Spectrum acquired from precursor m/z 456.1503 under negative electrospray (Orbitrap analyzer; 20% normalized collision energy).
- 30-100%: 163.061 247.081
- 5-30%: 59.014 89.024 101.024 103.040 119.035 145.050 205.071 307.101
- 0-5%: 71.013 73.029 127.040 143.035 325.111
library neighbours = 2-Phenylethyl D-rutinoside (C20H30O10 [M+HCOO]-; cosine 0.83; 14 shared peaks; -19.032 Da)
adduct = [M-H]-
formula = C20H27NO11
fragments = 247.081 C10H15O7-; 163.061 C6H11O5-; 119.035 C4H7O4-; 103.040 C4H7O3-; 101.024 C4H5O3-
class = Carbohydrates and carbohydrate conjugates
smiles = CC1OC(OC2C(OC(C#N)c3ccc(O)cc3)OC(CO)C(O)C2O)C(O)C(O)C1O
